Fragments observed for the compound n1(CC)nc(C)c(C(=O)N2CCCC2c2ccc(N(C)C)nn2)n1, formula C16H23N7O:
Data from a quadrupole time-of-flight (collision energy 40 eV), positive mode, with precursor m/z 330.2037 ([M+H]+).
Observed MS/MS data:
productMz:106.0656, ab:3; productMz:118.0533, ab:2, annotation:C7H6N2+; productMz:131.0610, ab:4, annotation:C8H7N2+; productMz:132.0687, ab:7, annotation:C8H8N2+; productMz:132.0818, ab:2; productMz:133.0774, ab:16, annotation:C8H9N2+; productMz:138.0669, ab:6, annotation:C6H8N3O+; productMz:160.0876, ab:3, annotation:C9H10N3+; productMz:161.0954, ab:21; productMz:174.1034, ab:7, annotation:C10H12N3+; productMz:176.1189, ab:100, annotation:C10H14N3+
